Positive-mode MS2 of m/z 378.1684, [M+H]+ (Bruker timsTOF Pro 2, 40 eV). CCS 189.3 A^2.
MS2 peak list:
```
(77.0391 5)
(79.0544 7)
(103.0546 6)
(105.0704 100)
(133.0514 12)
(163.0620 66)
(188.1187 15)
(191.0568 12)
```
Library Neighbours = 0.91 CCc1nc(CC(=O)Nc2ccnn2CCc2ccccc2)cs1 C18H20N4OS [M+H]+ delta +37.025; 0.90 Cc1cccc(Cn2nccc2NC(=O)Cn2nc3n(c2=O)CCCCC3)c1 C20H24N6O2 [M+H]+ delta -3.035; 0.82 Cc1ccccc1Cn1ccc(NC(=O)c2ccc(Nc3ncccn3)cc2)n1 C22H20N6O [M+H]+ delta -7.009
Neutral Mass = 377.1600
Formula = C19H19N7O2
Fragments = 191.0568 C8H7N4O2+; 188.1187 C11H14N3+; 163.0620 C7H7N4O+; 133.0514 C6H5N4+; 105.0704 C8H9+; 103.0546 C8H7+; 79.0544 C6H7+; 77.0391 C6H5+
Rdbe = 14
Name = 2-{1-methyl-4-oxo-1H,4H,5H-pyrazolo[3,4-d]pyrimidin-5-yl}-N-[1-(2-phenylethyl)-1H-pyrazol-5-yl]acetamide
Smiles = Cn1ncc2c(=O)n(CC(=O)Nc3ccnn3CCc3ccccc3)cnc21
